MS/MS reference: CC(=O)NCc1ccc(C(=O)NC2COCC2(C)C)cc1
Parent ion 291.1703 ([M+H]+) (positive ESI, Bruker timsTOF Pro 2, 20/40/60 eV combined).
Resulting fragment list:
79.054   32 = C6H7+
106.065   93 = C7H8N+
116.051   41 = C8H6N+
123.057   29
130.066   29 = C9H8N+
134.061   50 = C8H8NO+
148.077   28 = C9H10NO+
158.060   22 = C10H8NO+
174.067   46 = C11H10O2+
176.071   702 = C10H10NO2+
193.102   67
291.171   999 = C16H23N2O3+
Ion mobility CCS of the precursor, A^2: 242.4
